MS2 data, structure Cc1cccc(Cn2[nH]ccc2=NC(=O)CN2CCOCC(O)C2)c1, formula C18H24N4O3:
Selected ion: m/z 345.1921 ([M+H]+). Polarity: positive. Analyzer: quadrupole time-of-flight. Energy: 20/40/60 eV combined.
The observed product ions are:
peak_mz | intensity
99.0690 | 9
100.0768 | 19
105.0710 | 26
112.0766 | 8
128.0714 | 2
130.0874 | 100
188.1192 | 7
239.1148 | 3
327.1824 | 4
345.1930 | 95
